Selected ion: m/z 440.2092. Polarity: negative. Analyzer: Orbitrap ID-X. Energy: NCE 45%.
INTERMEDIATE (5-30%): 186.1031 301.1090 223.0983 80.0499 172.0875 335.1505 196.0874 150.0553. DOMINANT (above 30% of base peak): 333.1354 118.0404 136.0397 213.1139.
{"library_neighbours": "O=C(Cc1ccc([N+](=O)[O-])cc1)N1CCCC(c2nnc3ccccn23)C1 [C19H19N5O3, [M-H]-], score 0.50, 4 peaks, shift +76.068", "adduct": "[M-H]-", "candidate_formulas": "C26H27N5O2 (0.0 ppm), C18H37ClFN5S2 (+0.4 ppm), C23H31ClF3N3 (+1.4 ppm), C15H29F2N7O6 (+3.9 ppm); 53 CHNOPSFCl formulas within 5 ppm", "formula": "C26H27N5O2", "precursor_ion": "C26H26N5O2-", "groups": "amide; methoxy; benzene ring; pyridine; piperidine", "smiles": "COc1ccccc1C(=O)N1CCCC2(C1)Nc1cccnc1N=C2NCc1ccccc1"}
